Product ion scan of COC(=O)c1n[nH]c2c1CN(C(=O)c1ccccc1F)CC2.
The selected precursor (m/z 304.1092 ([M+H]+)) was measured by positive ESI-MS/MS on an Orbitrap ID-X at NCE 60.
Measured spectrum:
#mz, RA, annotation
113.0393, 8, 
123.0237, 100, C7H4FO+
123.0344, 13, 
